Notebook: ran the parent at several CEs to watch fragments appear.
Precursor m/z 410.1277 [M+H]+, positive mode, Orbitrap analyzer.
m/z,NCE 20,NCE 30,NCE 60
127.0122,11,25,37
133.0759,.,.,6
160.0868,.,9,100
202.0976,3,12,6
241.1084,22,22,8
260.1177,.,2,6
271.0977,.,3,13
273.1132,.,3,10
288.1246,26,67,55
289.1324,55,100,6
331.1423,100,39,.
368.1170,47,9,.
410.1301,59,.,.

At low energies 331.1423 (C19H17N5O+) dominates the spectrum; 160.0868 (C9H10N3+) does so at high energies.
{"formula": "C20H19N5O3S", "smiles": "CC(=O)N1N=C(c2ccccc2NS(C)(=O)=O)CC1c1cccc2nccnc12"}
